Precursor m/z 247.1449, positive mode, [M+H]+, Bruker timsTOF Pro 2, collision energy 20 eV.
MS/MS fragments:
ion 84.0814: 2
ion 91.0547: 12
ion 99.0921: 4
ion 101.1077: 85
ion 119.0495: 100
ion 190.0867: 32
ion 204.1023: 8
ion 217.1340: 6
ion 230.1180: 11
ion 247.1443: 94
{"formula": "C14H18N2O2", "groups": "amide, secondary amine, benzene ring, piperazine", "smiles": "C1NCCN(C(=O)C2COc3ccccc32)C1C"}
